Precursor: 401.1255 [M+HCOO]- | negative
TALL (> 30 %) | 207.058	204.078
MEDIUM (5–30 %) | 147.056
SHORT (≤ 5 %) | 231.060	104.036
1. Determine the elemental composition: C18H17FN4O3
2. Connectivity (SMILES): Cc1nc2cc(NC(=O)CNC(=O)NCc3ccc(F)cc3)ccc2o1
3. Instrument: Bruker timsTOF Pro 2
4. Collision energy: 40 eV
5. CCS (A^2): 268.1
